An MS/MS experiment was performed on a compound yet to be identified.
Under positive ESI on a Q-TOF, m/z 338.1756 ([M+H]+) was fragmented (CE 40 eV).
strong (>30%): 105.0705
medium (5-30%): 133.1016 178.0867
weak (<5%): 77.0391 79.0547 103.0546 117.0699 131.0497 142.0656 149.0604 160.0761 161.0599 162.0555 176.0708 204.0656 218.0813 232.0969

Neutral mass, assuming [M+H]+: 338.1756 - 1.0073 = 337.1683 Da.
The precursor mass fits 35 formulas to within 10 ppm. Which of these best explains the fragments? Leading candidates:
C21H23NO3 +1.6 ppm, 100%
C18H24FNO4 -1.8 ppm, 100%
C16H24ClN5O +4.1 ppm, 100%
C15H24N5O2P +4.6 ppm, 100%
Tie-break: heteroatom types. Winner C21H23NO3 (+1.6 ppm, RDBE 11); runner-up C18H24FNO4 needs more element kinds.
Peak-by-peak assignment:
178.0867 C10H12NO2+, loss of C11H12O
176.0708 C10H10NO2+, loss of C11H14O
160.0761 C10H10NO+, loss of C11H14O2
133.1016 C10H13+, loss of C11H11NO3
105.0705 C8H9+, loss of C13H15NO3
Answer: 2-[2-methyl-3-(4-methylphenyl)propanoyl]-1,2,3,4-tetrahydroisoquinoline-7-carboxylic acid; C21H23NO3; Cc1ccc(CC(C)C(=O)N2CCc3ccc(C(=O)O)cc3C2)cc1
